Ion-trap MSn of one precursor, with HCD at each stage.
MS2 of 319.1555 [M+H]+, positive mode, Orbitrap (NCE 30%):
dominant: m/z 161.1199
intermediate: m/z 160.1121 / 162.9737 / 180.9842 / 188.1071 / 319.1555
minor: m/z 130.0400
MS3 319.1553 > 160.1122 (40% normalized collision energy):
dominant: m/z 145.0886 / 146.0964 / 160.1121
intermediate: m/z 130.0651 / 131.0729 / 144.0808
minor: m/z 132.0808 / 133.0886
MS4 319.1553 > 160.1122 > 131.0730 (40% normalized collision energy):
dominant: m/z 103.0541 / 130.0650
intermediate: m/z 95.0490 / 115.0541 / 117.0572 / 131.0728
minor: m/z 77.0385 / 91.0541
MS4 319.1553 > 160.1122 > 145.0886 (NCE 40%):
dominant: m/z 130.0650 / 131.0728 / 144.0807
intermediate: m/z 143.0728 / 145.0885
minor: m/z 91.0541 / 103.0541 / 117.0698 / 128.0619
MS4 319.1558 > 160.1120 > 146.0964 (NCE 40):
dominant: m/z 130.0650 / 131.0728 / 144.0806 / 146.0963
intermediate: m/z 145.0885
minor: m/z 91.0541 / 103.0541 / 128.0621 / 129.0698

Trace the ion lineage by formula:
C19H19N4O+ -(C8H5N3O)-> C11H14N+ -(C2H5)-> C9H9N+
C19H19N4O+ -(C8H5N3O)-> C11H14N+ -(CH3)-> C10H11N+
C19H19N4O+ -(C8H5N3O)-> C11H14N+ -(CH2)-> C10H12N+
Q: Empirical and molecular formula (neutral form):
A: C19H18N4O
Q: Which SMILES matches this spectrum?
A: Cc1cc(C)c2c(c1)CCCN2C(=O)c1nnc2ccccc2n1
